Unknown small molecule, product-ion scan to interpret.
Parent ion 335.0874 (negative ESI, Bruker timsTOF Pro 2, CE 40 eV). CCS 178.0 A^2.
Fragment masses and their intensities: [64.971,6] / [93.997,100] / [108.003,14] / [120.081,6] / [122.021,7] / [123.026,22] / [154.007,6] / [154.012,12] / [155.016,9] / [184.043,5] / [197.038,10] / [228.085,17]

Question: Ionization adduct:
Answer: [M-H]-
Question: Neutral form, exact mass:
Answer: 336.0966
Question: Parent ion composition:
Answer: C16H19N2O2S2-
Question: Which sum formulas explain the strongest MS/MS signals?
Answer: 228.085 C14H14NS-; 123.026 C7H7S-; 93.997 CH4NO2S-
Question: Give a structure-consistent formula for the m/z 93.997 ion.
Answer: CH4NO2S-
Question: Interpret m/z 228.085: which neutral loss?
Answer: C2H5NO2S
Question: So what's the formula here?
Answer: C16H20N2O2S2
Question: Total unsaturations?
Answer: 8
Question: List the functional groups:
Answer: secondary amine, sulfonamide, thioether, benzene ring
Question: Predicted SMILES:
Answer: CNS(=O)(=O)c1cccc(CNCc2ccc(SC)cc2)c1
